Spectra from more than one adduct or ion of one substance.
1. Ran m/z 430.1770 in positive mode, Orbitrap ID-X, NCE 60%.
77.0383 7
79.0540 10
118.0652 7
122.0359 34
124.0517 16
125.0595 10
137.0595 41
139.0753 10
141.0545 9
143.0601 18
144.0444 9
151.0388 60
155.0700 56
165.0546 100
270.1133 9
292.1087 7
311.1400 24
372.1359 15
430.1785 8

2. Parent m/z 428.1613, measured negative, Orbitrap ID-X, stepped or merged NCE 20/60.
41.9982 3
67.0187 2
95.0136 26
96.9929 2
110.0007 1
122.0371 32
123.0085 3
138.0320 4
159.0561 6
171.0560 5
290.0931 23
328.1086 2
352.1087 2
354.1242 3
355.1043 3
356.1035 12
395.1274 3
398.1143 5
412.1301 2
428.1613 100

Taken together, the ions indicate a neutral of 429.1697 from 430.1770 as [M+H]+, 429.1686 from 428.1613 as [M-H]-.
formula: C25H23N3O4
fragments: from the [M-H]- precursor, 398.1143 C23H16N3O4-; 354.1242 C22H16N3O2-; 290.0931 C17H12N3O2-; 159.0561 C9H7N2O-; 41.9982 CNO-
smiles: COc1cc(OC)cc(C(=O)Nc2ccc(-n3c(C)nc4ccccc4c3=O)cc2C)c1
